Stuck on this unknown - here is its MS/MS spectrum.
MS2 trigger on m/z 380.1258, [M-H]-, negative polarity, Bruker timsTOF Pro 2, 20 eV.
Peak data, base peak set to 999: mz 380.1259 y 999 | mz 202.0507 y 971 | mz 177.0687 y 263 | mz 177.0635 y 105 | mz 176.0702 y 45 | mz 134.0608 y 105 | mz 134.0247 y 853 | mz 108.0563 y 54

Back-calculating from [M-H]-, 380.1258 + 1.0073 yields a neutral mass of 381.1331 Da.
Only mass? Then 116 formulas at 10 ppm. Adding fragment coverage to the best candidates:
C13H19N9O3S -0.2 ppm, 100%
C11H21F2N9S2 +0.4 ppm, 100%
C17H20FN3O6 -1.4 ppm, 100%
C13H16F5N7O -1.5 ppm, 100%
C20H19N3O5 +1.6 ppm, 100%
Parsimony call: C20H19N3O5 (+1.6 ppm, RDBE 13) beats C13H19N9O3S, which covers the fragments equally but needs more heteroatom kinds.
Identify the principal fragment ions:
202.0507 C11H8NO3-, loss of C9H10N2O2
177.0687 C9H9N2O2-, loss of C11H9NO3
176.0702 C10H10NO2-, loss of C10H8N2O3
134.0608 C8H8NO-, loss of C12H10N2O4
134.0247 C7H4NO2-, loss of C13H14N2O3
Structural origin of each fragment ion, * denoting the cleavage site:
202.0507 *C(=O)CCCn1c(=O)oc2ccccc21
177.0687 *N1CC(C(N)=O)Oc2ccccc21
176.0702 *CCCn1c(=O)oc2ccccc21
134.0608 *C1CN(*)c2ccccc2O1
Best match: NC(=O)C1CN(C(=O)CCCn2c(=O)oc3ccccc32)c2ccccc2O1 [C20H19N3O5]
